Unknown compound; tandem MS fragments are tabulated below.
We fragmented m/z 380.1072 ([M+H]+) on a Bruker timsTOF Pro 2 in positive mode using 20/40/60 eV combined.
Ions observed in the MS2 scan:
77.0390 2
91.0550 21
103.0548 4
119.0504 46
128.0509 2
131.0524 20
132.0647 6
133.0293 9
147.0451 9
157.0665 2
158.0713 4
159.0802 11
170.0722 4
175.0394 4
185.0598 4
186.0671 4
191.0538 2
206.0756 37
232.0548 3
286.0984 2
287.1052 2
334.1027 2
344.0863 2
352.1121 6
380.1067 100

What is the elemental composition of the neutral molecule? C20H17N3O3S. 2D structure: CSc1cnn(-c2ccccc2)c1NC(=O)C1Cc2ccccc2C(=O)O1.
